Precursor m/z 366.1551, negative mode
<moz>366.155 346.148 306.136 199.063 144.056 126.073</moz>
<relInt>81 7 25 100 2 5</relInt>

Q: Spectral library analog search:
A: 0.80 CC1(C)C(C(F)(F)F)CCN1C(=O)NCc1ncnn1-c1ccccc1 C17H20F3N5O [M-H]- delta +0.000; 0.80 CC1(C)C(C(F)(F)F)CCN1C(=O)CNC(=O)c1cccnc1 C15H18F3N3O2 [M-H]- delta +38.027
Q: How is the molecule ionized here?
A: [M-H]-
Q: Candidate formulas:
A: C17H20F3N5O (+1.0 ppm), C17H25F4NOS (+8.4 ppm), C15H22FN7OS (+9.0 ppm); 56 CHNOPSFCl formulas within 10 ppm
Q: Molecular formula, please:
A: C17H20F3N5O
Q: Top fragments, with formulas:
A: 346.148 C17H18F2N5O-, 306.136 C17H16N5O-, 199.063 C10H7N4O-, 126.073 C7H9FN-
Q: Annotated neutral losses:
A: FH (hydrogen fluoride) to 346.148
Q: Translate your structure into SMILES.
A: CC1(C)C(C(F)(F)F)CCN1C(=O)NCc1ccnc(-n2cccn2)c1
Q: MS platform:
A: Bruker timsTOF Pro 2
Q: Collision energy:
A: 20 eV
Q: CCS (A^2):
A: 187.0
